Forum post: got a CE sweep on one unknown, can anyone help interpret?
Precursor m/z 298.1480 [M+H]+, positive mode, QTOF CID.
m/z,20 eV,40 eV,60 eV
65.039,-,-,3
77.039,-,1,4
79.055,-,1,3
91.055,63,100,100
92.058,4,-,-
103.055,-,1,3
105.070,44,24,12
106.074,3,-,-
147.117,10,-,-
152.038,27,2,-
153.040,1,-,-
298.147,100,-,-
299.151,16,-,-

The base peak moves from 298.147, C15H24NO3S+, at the lowest energy to 91.055, C7H7+, at the highest.
Assign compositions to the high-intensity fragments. 152.038 C4H10NO3S+; 105.070 C8H9+; 91.055 C7H7+. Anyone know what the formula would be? C15H23NO3S. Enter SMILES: CC(C)C(CNC1CS(=O)(=O)CC1O)c1ccccc1.
